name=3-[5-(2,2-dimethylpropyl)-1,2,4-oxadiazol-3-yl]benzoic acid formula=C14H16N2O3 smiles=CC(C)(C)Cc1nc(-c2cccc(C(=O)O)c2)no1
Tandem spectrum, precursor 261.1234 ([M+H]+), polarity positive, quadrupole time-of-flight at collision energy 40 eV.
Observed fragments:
major [over 30%]: m/z 71.0861; 163.0498
moderate [5 to 30%]: m/z 65.0383; 90.0354; 99.0817; 117.0469; 119.0606; 121.0301; 122.0378
minor [up to 5%]: m/z 77.0391; 92.0514; 93.0313; 145.0370
